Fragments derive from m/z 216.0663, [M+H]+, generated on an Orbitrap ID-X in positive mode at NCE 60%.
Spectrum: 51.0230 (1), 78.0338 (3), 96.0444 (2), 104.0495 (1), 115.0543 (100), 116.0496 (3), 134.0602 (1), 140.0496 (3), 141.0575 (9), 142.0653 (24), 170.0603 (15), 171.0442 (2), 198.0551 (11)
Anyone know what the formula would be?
C12H9NO3
Enter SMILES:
O=C(O)c1ncccc1Oc1ccccc1
What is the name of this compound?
3-phenoxypyridine-2-carboxylic acid
